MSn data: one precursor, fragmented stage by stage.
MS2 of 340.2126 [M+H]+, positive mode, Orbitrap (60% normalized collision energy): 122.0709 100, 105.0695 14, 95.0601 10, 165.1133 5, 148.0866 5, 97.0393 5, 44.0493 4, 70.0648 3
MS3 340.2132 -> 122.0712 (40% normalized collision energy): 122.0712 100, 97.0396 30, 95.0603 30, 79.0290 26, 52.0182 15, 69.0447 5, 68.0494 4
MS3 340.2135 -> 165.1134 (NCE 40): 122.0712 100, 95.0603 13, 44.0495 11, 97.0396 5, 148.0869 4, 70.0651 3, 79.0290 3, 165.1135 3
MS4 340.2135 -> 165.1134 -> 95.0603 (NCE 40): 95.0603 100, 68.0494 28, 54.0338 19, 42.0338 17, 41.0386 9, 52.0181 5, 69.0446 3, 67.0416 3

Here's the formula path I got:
C19H26N5O+ -(C13H18N2O)-> C6H8N3+
C19H26N5O+ -(C11H13NO)-> C8H13N4+ -(C3H6N2)-> C5H7N2+
formula: C19H25N5O
smiles: c1ccc(CC(C)NC(=O)N2CCN(c3cnccn3)CC2)c(C)c1
